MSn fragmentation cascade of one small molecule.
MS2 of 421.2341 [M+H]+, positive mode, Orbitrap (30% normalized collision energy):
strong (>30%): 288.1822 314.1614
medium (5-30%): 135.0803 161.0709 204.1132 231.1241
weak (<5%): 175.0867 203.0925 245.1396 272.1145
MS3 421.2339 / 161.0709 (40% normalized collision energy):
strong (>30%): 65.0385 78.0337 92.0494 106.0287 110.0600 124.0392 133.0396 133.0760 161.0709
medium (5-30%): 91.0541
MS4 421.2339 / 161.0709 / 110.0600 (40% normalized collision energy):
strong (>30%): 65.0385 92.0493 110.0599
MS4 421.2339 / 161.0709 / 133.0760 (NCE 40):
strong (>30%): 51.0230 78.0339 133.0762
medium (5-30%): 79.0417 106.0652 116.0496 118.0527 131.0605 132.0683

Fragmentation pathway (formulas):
C23H29N6O2+, minus C14H20N4O gives C9H9N2O+, minus C3HN gives C6H8NO+
C23H29N6O2+, minus C14H20N4O gives C9H9N2O+, minus CO gives C8H9N2+
1. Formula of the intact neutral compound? C23H28N6O2
2. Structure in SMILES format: c1(C(C)C)noc(-c2cccnc2N2CCCN(C(=O)NCc3ccccc3)CC2)n1
3. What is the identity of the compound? N-BENZYL-4-{3-[3-(PROPAN-2-YL)-1,2,4-OXADIAZOL-5-YL]PYRIDIN-2-YL}-1,4-DIAZEPANE-1-CARBOXAMIDE
